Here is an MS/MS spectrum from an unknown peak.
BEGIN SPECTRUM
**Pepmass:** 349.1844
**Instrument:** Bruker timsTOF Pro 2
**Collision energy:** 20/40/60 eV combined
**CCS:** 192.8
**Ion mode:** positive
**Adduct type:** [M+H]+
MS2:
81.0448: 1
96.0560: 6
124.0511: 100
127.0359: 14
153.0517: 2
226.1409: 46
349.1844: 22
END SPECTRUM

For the [M+H]+ case the neutral comes to 349.1844 - 1.0073 = 348.1771 Da.
Candidates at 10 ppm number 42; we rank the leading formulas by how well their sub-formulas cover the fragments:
C13H20N10O2 +0.2 ppm, 100%
C18H22F2N4O +2.7 ppm, 100%
C12H24N6O6 +4.0 ppm, 100%
The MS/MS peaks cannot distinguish C18H22F2N4O from C13H20N10O2. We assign C18H22F2N4O (+2.7 ppm error, RDBE 9).
Diagnostic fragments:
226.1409 C13H18F2N+, loss of C5H5N3O
127.0359 C7H5F2+, loss of C11H18N4O
124.0511 C5H6N3O+, loss of C13H17F2N
96.0560 C4H6N3+, loss of C14H17F2NO
Solution: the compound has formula C18H22F2N4O and SMILES Cn1nccc1NC(=O)N1CCC(CCc2ccc(F)cc2F)CC1.
